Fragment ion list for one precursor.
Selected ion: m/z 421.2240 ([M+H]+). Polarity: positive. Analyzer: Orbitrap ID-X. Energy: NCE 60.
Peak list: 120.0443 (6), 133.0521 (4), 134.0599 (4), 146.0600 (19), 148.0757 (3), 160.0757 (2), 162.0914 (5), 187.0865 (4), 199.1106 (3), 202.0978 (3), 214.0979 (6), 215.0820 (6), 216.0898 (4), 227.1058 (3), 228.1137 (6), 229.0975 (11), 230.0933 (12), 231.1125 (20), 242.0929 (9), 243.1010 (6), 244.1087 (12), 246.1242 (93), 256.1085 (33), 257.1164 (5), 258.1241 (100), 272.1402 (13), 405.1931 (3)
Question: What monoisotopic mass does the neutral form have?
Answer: 420.2161
Question: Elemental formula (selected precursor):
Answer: C24H29N4O3+
Question: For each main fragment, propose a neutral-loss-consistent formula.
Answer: 258.1241 C14H16N3O2+, 256.1085 C14H14N3O2+, 246.1242 C13H16N3O2+
Question: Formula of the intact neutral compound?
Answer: C24H28N4O3
Question: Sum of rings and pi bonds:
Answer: 13
Question: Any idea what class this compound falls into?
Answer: Organoheterocyclic compounds > Diazinanes > Piperazines
Question: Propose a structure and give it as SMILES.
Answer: COc1cc2nc(C3CC3)nc(N3CCN(c4ccccc4OC)CC3)c2cc1OC
